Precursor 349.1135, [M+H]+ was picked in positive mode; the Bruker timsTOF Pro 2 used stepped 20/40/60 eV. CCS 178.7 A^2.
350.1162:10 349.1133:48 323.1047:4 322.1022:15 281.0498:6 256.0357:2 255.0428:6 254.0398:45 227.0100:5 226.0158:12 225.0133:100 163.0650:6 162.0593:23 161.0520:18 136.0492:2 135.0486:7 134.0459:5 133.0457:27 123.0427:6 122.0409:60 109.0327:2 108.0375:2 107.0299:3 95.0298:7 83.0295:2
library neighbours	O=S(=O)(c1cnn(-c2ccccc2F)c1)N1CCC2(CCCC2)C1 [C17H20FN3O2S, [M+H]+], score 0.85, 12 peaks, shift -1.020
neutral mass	348.1056
candidate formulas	C17H23Cl2FO2 (+0.9 ppm), C16H17FN4O2S (+1.7 ppm), C23H18ClF (-5.4 ppm), C21H17ClN2O (+9.4 ppm); 101 CHNOPSFCl formulas within 10 ppm
formula	C16H17FN4O2S
fragments	322.1022 C15H17FN3O2S+, 254.0398 C10H9FN3O2S+, 225.0133 C9H6FN2O2S+, 162.0593 C6H12NO2S+, 161.0520 C9H6FN2+
smiles	N#CCN(C1CCCC1)S(=O)(=O)c1cnn(-c2ccccc2F)c1
name	N-(cyanomethyl)-N-cyclopentyl-1-(2-fluorophenyl)-1H-pyrazole-4-sulfonamide
